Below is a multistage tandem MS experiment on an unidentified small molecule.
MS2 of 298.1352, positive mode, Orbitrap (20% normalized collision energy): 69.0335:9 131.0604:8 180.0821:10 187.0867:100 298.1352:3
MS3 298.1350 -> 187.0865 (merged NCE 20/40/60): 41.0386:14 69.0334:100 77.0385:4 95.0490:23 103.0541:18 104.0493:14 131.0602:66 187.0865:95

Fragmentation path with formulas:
C17H17FN3O+ -(C6H6FN)-> C11H11N2O+
- How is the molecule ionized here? [M+H]+
- Which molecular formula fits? C17H16FN3O
- Annotation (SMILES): CC(Cn1ncc2ccccc21)C(=O)Nc1ccc(F)cc1
